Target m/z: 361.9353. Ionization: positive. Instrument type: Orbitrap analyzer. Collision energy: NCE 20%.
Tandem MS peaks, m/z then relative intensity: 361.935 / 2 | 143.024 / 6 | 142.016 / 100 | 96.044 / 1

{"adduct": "[M+H]+", "formula": "C11H9BrClN3O2S", "groups": "sulfonamide, benzene ring, pyridine, aryl chloride, aryl bromide", "smiles": "O=S(=O)(NNc1cccc(Cl)n1)c1ccc(Br)cc1"}
